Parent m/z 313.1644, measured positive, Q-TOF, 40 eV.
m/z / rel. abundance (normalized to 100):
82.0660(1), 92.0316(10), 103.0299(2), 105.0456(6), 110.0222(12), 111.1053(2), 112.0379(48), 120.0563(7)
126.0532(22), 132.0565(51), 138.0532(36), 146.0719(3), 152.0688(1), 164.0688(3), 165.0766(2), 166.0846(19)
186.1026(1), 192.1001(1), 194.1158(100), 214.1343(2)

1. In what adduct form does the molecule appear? [M+H]+
2. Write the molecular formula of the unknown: C15H19F3N4
3. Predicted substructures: tertiary amine; aniline nitrogen; nitrile; pyridine; piperidine; trifluoromethyl
4. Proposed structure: N#Cc1cccnc1NCCC1CCN(CC(F)(F)F)CC1
